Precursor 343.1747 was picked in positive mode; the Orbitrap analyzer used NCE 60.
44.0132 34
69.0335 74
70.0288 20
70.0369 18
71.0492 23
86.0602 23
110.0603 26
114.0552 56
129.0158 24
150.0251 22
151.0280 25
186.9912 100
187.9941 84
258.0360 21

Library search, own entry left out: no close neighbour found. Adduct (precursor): [M+Na]+. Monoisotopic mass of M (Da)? 320.1848. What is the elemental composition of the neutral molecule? C16H24N4O3. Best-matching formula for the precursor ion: C16H24N4NaO3+.
